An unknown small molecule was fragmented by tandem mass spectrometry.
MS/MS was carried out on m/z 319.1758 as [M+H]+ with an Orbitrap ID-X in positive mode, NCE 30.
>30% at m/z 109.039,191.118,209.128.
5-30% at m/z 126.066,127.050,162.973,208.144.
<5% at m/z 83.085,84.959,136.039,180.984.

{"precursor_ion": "C16H23N4O3+", "fragments": "191.118 C11H15N2O+, 127.050 C5H7N2O2+, 109.039 C5H5N2O+", "formula": "C16H22N4O3", "rdbe": "8", "groups": "amide; imide; pyrazole", "smiles": "Cc1cc(C(=O)NC2CCC(=O)NC2=O)nn1C1CCCCC1"}
